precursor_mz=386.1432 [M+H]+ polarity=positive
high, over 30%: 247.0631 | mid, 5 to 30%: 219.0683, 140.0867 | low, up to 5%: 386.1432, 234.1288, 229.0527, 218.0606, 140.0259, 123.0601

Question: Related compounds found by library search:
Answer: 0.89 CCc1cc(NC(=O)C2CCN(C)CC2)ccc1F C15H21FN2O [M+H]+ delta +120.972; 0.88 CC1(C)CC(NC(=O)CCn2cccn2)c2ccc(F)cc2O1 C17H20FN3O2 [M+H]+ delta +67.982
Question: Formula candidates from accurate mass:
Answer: C14H20F5N5S (-0.1 ppm), C21H21ClFN3O (+0.5 ppm), C18H22ClF2N3O2 (-2.4 ppm), C13H27N3O6S2 (+4.7 ppm); 55 CHNOPSFCl formulas within 5 ppm
Question: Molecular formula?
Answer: C21H21ClFN3O
Question: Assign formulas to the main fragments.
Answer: 247.0631 C13H12ClN2O+, 219.0683 C12H12ClN2+, 140.0867 C8H11FN+
Question: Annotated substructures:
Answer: amide; aniline nitrogen; nitrile; benzene ring; piperidine; aryl fluoride; aryl chloride
Question: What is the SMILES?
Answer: C(CNC(=O)C1CCN(c2ccc(Cl)cc2C#N)CC1)c1ccccc1F
Question: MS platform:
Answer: Orbitrap ID-X
Question: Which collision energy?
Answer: 30% (normalized)
